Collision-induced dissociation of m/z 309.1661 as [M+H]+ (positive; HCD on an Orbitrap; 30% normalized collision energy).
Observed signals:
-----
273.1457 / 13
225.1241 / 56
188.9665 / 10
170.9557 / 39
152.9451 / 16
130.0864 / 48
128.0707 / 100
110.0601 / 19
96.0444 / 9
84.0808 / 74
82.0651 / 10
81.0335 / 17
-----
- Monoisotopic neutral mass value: 308.1584
- Elemental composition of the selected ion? C12H25N2O7+
- Propose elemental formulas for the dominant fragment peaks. 225.1241 C11H17N2O3+; 128.0707 C6H10NO2+; 84.0808 C5H10N+
- Write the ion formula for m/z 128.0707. C6H10NO2+
- Loss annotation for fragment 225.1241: CH8O4
- What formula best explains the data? C12H24N2O7
- Ring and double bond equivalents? 2
- Chemical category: Amino acids, peptides, and analogues
- Origin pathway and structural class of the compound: Carbohydrates; Aminosugars and aminoglycosides; Aminosugars
- What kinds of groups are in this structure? carboxylic acid; ketone; alcohol; primary amine; secondary amine
- Propose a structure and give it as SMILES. C(CCNCC(=O)C(O)C(O)C(O)CO)CC(N)C(=O)O
- Compound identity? fructosyl-lysine
